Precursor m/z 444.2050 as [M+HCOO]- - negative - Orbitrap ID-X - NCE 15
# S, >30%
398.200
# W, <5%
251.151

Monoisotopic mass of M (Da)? 399.2071
Q: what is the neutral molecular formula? C21H26FN5O2
Neutral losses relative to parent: CH2O2 (formic acid from the adduct) to 398.200
Count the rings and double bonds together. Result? 11
SMILES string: CC(=O)NC(Cc1c[nH]c2cc(F)ccc12)C(=O)Nc1cc(CC(C)(C)C)[nH]n1
